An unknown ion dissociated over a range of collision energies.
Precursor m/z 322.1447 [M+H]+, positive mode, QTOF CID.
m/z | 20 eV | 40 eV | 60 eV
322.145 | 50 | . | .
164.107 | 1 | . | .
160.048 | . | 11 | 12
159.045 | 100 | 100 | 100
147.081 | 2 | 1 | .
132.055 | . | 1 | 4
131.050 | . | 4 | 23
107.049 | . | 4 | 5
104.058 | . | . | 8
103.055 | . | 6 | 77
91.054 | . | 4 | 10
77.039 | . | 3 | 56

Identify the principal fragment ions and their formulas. 159.045 C10H7O2+, 131.050 C9H7O+, 103.055 C8H7+, 91.054 C7H7+, 77.039 C6H5+
Predicted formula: C20H19NO3
Suggested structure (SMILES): Cc1oc2ccccc2c1C(=O)N1CC(COc2ccccc2)C1
